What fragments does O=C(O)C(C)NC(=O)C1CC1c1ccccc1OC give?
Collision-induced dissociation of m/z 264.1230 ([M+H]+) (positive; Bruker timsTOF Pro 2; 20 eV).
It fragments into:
mz,intensity,formula
175.076,100,C11H11O2+
160.052,26,C10H8O2+
147.081,17,C10H11O+
157.066,3,C11H9O+
CCS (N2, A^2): 230.7
